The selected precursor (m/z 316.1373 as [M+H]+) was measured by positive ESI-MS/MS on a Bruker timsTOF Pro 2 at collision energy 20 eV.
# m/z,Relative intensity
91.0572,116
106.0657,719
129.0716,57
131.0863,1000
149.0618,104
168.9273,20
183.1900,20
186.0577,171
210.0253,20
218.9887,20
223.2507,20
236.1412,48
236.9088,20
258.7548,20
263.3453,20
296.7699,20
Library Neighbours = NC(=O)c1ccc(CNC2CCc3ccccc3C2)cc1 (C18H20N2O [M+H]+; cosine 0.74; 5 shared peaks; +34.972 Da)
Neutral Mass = 315.1293
Formula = C18H21NO2S
Name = 2-(methanesulfonylmethyl)-N-[(2-phenylcyclopropyl)methyl]aniline
Smiles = CS(=O)(=O)Cc1ccccc1NCC1CC1c1ccccc1
